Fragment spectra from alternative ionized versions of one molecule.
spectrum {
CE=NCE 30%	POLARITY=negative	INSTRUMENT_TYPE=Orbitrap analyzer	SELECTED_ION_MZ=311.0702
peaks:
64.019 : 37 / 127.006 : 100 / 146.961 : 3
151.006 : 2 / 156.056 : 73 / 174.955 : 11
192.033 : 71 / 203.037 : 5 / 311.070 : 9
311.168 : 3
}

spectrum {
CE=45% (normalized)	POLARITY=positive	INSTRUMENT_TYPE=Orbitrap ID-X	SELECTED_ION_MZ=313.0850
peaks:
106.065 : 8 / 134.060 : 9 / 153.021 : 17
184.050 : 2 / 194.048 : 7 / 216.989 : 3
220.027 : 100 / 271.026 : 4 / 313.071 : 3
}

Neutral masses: 312.0775 from 311.0702 as [M-H]-, 312.0777 from 313.0850 as [M+H]+.
FORMULA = C16H13ClN4O
FRAGMENTS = from the [M-H]- precursor, 192.033 C9H7ClN3-, 156.056 C9H6N3-, 64.019 C4H2N-
SMILES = c1cnc(Cl)c(-n2ncc(C(=O)Nc3ccccc3)c2C)c1
